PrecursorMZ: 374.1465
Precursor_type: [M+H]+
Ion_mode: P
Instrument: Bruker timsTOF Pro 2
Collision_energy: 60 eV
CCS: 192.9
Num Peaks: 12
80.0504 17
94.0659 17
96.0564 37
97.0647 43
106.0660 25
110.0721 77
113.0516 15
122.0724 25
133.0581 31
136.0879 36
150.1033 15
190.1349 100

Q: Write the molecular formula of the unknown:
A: C15H21F2N5O2S
Q: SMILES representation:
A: O=S(=O)(Nc1cc(C2CCCCCC2)[nH]n1)c1cnn(CC(F)F)c1
